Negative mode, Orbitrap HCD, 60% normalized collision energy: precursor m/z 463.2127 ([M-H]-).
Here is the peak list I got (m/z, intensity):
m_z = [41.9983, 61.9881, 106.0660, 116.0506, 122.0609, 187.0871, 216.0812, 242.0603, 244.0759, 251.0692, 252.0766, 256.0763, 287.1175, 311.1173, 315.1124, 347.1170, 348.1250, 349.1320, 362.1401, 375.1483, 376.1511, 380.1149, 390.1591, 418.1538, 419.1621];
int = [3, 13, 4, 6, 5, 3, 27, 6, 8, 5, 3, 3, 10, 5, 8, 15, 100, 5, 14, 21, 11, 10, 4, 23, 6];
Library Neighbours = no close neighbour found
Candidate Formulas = C21H37F5OS2 (-1.3 ppm), C29H28N4O2 (-2.7 ppm), C23H32F4O5 (+3.0 ppm), C18H39ClF2N4OS2 (-4.8 ppm); 100 CHNOPSFCl formulas within 5 ppm
Formula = C29H28N4O2
Fragments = 418.1538 C27H20N3O2-, 375.1483 C26H19N2O-, 362.1401 C25H18N2O-, 348.1250 C24H16N2O-, 347.1170 C24H15N2O-
Smiles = CCNC(=O)C#Cc1ccc2c(C(=Nc3ccc(CN(C)C)cc3)c3ccccc3)c(O)[nH]c2c1
